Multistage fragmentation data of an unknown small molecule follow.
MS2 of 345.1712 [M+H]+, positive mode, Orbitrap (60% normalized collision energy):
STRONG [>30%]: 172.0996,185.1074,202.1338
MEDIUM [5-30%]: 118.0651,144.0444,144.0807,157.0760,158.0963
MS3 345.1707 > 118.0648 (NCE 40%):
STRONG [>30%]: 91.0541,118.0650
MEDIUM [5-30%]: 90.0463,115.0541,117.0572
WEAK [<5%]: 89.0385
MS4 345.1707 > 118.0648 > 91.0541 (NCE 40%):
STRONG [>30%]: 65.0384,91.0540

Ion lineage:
C21H21N4O+ -(C13H13N3O)-> C8H8N+ -(CHN)-> C7H7+
- Write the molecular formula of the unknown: C21H20N4O
- Can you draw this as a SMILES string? Cn1nccc1-c1ccc(CCNC(=O)c2cc3ccccc3[nH]2)cc1
- Substance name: N-{2-[4-(1-methyl-1H-pyrazol-5-yl)phenyl]ethyl}-1H-indole-2-carboxamide
